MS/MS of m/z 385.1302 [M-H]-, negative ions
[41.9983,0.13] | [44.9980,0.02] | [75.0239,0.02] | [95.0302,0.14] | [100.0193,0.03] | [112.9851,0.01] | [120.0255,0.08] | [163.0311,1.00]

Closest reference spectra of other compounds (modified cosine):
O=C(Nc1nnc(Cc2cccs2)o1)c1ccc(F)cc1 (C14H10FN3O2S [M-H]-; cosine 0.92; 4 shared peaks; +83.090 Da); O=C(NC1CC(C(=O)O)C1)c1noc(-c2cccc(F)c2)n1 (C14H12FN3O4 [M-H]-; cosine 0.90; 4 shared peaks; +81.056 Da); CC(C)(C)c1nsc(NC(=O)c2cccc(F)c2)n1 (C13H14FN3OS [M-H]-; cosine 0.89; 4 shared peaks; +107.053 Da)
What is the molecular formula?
C17H18F4N4O2
Annotate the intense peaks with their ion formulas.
163.0311 C8H4FN2O-, 95.0302 C6H4F-, 41.9983 CNO-
Which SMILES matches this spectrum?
O=C(NCC(F)(F)F)C1CCN(Cc2noc(-c3ccc(F)cc3)n2)CC1
Which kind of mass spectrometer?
Orbitrap ID-X, MSn scans merged into one pseudo-MS2
Collision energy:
NCE 20/30/40/60 merged
